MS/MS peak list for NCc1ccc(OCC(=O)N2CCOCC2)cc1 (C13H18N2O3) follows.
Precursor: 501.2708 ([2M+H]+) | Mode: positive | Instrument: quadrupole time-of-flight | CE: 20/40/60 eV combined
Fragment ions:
86.0603 / 7%; 100.0759 / 30%; 128.0712 / 45%; 234.1129 / 100%
